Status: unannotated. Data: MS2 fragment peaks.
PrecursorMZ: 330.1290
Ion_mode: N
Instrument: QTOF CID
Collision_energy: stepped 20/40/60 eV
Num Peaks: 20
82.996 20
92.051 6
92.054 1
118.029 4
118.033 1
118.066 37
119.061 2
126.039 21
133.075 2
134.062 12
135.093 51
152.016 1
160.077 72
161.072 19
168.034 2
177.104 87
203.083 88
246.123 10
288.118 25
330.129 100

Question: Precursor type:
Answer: [M-H]-
Question: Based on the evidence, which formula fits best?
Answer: C17H21N3O2S
Question: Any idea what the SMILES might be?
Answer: C(C)(NC(=O)NC(C)c1cccc(NC(C)=O)c1)c1cccs1
